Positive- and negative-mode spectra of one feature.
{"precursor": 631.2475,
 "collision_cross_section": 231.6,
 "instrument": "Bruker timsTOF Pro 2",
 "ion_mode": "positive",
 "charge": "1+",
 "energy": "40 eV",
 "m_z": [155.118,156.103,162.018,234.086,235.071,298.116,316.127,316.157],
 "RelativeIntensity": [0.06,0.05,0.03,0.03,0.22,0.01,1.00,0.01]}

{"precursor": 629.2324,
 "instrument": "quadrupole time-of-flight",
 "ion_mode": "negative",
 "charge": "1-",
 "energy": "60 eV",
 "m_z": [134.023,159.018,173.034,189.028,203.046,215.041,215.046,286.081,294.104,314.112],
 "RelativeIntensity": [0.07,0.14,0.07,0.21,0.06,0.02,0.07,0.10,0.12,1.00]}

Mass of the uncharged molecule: 315.1201 from 631.2475 as [2M+H]+; 315.1198 from 629.2324 as [2M-H]-.
formula: C14H16F3N3O2
fragments: from the [2M+H]+ precursor, 316.127 C14H17F3N3O2+, 155.118 C8H15N2O+
smiles: O=C(NC1CN(C(=O)c2c[nH]c(C(F)(F)F)c2)C1)C1CCC1
